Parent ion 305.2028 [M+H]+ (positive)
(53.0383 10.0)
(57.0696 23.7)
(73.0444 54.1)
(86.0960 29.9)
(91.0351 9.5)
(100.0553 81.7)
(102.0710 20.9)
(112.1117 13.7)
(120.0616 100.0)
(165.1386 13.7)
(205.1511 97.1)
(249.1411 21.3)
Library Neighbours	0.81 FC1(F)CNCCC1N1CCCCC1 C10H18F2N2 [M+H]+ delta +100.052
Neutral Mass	304.1962
Formula	C15H26F2N2O2
Precursor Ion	C15H27F2N2O2+
Neutral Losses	C4H8 (butene) to 249.1411, C5H8O2 (a Boc group, as isobutene + CO2) to 205.1511
Diagnostic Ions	57.0696 = butyl cation
Smiles	CC(C)(C)OC(=O)N1CCC(N2CCCCC2)C(F)(F)C1
Instrument	Orbitrap ID-X
Collision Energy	NCE 60
